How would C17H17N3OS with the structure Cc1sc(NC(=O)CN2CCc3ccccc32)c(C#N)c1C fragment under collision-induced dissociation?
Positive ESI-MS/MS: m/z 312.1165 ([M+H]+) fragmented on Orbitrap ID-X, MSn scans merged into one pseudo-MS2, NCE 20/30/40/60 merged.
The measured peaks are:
SMALL PEAKS, ≤ 5 % | 103.0542 [C8H7+],119.0727 [C8H9N+],118.0649 [C8H8N+],131.0730 [C9H9N+],51.0229,93.0572 [C6H7N+],91.0541 [C7H7+]
MID-SIZE PEAKS, 5–30 % | 133.0105,89.0384 [C7H5+],202.0320,77.0385 [C6H5+],90.0463 [C7H6+],115.0542 [C9H7+],105.0698 [C8H9+],79.0542 [C6H7+],95.0491,130.0651 [C9H8N+],312.1166 [C17H18N3OS+]
BIG PEAKS, > 30 % | 132.0806 [C9H10N+],117.0572 [C8H7N+]
